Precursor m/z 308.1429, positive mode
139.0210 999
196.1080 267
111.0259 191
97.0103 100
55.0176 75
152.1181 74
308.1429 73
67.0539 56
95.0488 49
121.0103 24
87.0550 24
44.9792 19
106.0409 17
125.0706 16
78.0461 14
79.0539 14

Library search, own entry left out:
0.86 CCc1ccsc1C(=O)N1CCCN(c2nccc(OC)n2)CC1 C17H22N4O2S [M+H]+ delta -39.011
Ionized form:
[M+H]+
Which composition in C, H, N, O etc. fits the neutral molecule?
C15H21N3O2S
Resolved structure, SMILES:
C1(N2CCNC2=O)CCN(C(=O)c2sccc2CC)CC1
MS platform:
Orbitrap ID-X
Collision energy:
NCE 20/30/60 merged
